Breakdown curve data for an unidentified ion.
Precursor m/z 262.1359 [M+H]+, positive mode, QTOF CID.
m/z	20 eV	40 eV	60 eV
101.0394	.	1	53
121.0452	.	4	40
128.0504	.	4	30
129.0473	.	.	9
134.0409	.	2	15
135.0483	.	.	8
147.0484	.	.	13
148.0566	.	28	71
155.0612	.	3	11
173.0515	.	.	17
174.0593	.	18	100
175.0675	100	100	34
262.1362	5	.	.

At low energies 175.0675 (C10H8FN2+) dominates the spectrum; 174.0593 (C10H7FN2+) does so at high energies.
Question: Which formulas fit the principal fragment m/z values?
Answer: 175.0675 C10H8FN2+; 174.0593 C10H7FN2+; 173.0515 C10H6FN2+; 148.0566 C9H7FN+; 147.0484 C9H6FN+; 134.0409 C8H5FN+
Question: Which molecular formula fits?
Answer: C14H16FN3O
Question: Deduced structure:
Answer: c1(C(NC(=O)CCC)c2ncc[nH]2)ccc(F)cc1
Question: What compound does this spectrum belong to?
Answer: N-[(4-fluorophenyl)(1H-imidazol-2-yl)methyl]butanamide
